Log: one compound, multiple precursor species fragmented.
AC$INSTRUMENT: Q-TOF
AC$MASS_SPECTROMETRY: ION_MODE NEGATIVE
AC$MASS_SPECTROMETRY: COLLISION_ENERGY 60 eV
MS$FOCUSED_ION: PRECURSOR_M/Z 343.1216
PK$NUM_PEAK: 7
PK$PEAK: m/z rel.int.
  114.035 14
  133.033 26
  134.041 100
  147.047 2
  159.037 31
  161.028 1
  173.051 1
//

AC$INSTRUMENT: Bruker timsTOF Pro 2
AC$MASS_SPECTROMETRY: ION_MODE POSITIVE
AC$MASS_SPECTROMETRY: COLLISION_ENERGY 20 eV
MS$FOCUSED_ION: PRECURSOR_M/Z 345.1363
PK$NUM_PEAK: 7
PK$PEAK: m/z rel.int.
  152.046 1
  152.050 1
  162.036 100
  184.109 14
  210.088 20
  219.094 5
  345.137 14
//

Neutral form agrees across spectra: 344.1289 from 343.1216 as [M-H]-; 344.1290 from 345.1363 as [M+H]+.
1. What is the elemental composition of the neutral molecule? C17H17FN4O3
2. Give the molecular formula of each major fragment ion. from the [M-H]- precursor, 159.037 C9H4FN2-; 134.041 C8H5FN-; 133.033 C8H4FN-; 114.035 C8H4N-
3. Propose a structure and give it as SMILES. Cc1noc(C2CN(C(=O)c3cc4cc(F)ccc4[nH]3)CC(C)O2)n1
